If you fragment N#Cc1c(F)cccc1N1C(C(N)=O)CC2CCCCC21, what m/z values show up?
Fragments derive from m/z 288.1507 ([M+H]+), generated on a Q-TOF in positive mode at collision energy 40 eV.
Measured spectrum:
- over 30%: 79.055; 81.070; 147.036; 163.067
- 5 to 30%: 77.039; 107.086; 148.056; 149.052; 175.067; 226.103; 243.130
- up to 5%: 91.055; 127.030; 135.081; 198.071; 201.083
CCS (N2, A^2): 163.5
